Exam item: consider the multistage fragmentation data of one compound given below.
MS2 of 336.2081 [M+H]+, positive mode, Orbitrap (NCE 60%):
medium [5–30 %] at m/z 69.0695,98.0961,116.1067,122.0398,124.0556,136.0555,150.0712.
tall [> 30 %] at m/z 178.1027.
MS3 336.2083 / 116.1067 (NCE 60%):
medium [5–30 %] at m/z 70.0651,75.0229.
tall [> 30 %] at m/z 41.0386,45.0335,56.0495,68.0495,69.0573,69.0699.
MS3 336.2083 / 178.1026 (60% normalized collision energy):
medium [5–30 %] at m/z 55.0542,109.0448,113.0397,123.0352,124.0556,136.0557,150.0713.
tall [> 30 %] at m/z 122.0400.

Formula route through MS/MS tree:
C18H27FN3O2+, minus C12H13FN2O gives C6H14NO+
C18H27FN3O2+, minus C7H14N2O2 gives C11H13FN+
Formula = C18H26FN3O2
Smiles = OC(C)C1CCN(C(=O)NC2CCCN(c3ccccc3F)C2)C1
